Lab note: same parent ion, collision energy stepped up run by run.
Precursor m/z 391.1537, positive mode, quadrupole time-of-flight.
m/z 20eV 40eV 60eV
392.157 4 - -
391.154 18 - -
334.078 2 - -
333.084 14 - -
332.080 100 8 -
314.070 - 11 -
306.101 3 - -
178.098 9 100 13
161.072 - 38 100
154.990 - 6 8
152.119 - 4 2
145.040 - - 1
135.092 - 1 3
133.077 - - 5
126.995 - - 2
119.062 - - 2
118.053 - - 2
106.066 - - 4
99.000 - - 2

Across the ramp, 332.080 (C16H15ClN3O3+) is the base peak at the low end and 161.072 (C9H9N2O+) at the high end.
adduct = [M+H]+
fragments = 332.080 C16H15ClN3O3+; 314.070 C16H13ClN3O2+; 178.098 C9H12N3O+; 161.072 C9H9N2O+
formula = C19H23ClN4O3
smiles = CC(C)NC(=O)c1cnn2c1CC(CNC(=O)c1cc(Cl)ccc1O)CC2
